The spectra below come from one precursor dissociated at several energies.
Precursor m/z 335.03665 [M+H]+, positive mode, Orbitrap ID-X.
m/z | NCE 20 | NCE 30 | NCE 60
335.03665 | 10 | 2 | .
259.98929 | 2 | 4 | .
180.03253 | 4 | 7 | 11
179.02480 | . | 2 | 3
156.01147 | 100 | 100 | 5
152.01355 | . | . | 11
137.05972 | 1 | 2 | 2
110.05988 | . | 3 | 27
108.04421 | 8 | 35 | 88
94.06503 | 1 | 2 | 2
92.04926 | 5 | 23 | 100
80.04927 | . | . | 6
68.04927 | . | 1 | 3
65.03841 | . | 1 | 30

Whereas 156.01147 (C6H6NO2S+) is the most intense fragment under gentle conditions, 92.04926 (C6H6N+) prevails under harsh ones.
What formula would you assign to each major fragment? 180.03253 C8H7ClN3+, 156.01147 C6H6NO2S+, 92.04926 C6H6N+. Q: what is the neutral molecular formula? C14H11ClN4O2S. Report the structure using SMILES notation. Nc1ccc(S(=O)(=O)Nc2cnc3c(Cl)cccc3n2)cc1. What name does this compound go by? Chlorsulfaquinoxaline.
